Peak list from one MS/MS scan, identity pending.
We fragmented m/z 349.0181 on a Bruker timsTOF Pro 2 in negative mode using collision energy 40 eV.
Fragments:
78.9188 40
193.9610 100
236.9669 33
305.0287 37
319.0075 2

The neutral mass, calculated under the [M-H]- assumption, is 349.0181 + 1.0073 = 350.0254 Da.
The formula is C15H15BrN2O3 (-3.5 ppm, RDBE 9).
Breaking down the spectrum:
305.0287 C14H14BrN2O-, loss of carbon dioxide (CO2)
236.9669 C9H6BrN2O-, loss of C6H8O2
193.9610 C8H5BrN-, loss of C7H9NO3
78.9188 Br-, loss of C15H14N2O3; bromide
Conclusion: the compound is CC1(C(=O)O)CCN(C(=O)c2cc3ccc(Br)cc3[nH]2)C1, formula C15H15BrN2O3.
